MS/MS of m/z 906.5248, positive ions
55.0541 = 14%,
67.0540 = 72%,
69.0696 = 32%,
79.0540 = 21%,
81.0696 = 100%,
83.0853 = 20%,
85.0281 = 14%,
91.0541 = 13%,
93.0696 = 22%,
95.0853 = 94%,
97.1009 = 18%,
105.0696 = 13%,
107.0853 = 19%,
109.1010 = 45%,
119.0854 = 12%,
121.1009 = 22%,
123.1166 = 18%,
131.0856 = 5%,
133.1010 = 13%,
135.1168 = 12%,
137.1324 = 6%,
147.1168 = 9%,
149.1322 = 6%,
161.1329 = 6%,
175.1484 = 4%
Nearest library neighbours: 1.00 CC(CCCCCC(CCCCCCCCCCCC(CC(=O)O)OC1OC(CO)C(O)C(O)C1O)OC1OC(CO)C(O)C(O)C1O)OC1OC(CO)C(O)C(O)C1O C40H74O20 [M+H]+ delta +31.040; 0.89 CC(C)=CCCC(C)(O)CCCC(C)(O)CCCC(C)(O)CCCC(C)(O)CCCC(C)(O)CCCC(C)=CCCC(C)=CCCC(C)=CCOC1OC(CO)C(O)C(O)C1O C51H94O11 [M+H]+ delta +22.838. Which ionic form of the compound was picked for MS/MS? [M+NH4]+. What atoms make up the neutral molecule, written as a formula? C41H76O20. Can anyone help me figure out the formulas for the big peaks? 85.0281 C4H5O2+. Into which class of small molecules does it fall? Fatty Acyls / Fatty acyl glycosides. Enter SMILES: COC(=O)CC(CCCCCCCCCCCC(CCCCCC(C)OC1OC(CO)C(O)C(O)C1O)OC1OC(CO)C(O)C(O)C1O)OC1OC(CO)C(O)C(O)C1O. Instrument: Orbitrap ID-X. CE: NCE 60%.
